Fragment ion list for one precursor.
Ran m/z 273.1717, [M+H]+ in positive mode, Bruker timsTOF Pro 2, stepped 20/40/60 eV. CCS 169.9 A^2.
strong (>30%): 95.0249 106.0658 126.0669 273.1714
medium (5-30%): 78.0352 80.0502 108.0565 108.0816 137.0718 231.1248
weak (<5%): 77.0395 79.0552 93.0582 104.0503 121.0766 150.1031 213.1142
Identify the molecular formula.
C15H20N4O
Please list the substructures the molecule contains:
amide; pyridine; pyrazole
2D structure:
CC(c1cccnc1)N(C)C(=O)c1ccnn1C(C)C
